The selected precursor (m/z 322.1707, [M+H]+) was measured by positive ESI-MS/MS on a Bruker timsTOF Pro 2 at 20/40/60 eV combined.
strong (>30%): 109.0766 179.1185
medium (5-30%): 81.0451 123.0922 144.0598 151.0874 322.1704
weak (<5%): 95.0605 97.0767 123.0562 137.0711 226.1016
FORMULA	C15H23N5OS
GROUPS	aniline nitrogen, pyrazole
SMILES	CCn1cc(C2OCCCC2Nc2nc(C(C)C)ns2)cn1
